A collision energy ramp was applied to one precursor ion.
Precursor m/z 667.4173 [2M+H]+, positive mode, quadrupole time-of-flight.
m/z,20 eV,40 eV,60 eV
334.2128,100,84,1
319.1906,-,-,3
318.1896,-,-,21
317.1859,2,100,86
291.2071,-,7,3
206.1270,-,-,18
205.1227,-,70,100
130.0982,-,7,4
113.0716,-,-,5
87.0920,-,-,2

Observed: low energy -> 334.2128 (C18H28N3O3+) base peak; high energy -> 205.1227 (C13H17O2+) base peak.
Q: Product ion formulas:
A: 334.2128 C18H28N3O3+; 317.1859 C18H25N2O3+; 205.1227 C13H17O2+
Q: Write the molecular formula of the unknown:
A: C18H27N3O3
Q: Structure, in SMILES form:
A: CC(C)c1cc(C(=O)NC2CCN(C(N)=O)C2)c(O)c(C(C)C)c1
Q: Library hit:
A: 3-[2-hydroxy-3,5-bis(propan-2-yl)benzamido]pyrrolidine-1-carboxamide
